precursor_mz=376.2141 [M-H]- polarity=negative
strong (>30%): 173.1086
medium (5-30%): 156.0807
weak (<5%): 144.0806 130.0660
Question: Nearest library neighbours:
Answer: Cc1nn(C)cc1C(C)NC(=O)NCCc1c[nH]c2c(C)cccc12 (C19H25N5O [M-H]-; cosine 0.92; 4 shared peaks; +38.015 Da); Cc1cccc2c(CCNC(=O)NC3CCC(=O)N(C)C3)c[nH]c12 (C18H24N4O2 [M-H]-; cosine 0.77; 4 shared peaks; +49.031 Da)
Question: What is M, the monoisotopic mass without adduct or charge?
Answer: 377.2216
Question: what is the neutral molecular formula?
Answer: C22H27N5O
Question: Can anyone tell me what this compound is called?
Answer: 3-[2-(4-methyl-1H-indol-3-yl)ethyl]-1-[1-(pyridin-2-yl)piperidin-4-yl]urea
Question: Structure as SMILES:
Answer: Cc1cccc2[nH]cc(CCNC(=O)NC3CCN(c4ccccn4)CC3)c12
Question: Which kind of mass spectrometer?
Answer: Bruker timsTOF Pro 2
Question: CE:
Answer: 40 eV
Question: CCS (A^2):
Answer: 208.9
